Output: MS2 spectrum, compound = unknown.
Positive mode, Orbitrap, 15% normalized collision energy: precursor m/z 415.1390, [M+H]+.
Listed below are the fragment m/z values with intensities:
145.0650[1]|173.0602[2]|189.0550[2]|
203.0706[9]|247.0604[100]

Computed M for [M+H]+: 415.1390 - 1.0073 = 414.1317
Accurate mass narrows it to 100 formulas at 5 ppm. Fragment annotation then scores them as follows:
C17H19N8O3P -0.1 ppm, 100%
C22H22O8 +0.6 ppm, 100%
C23H26O3S2 -1.5 ppm, 100%
Parsimony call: C22H22O8 (+0.6 ppm, RDBE 12) beats C23H26O3S2, which covers the fragments equally but needs more heteroatom kinds.
Product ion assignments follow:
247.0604 C13H11O5+, loss of C9H12O3
203.0706 C12H11O3+, loss of C10H12O5
The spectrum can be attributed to beta-Peltatin, C22H22O8, COc1cc(C2c3cc4c(c(O)c3CC3COC(=O)C32)OCO4)cc(OC)c1OC.
What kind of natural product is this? Shikimates and Phenylpropanoids > Lignans > Arylnaphthalene and aryltetralin lignans
Occurs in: Podophyllum peltatum, Sinopodophyllum hexandrum and others
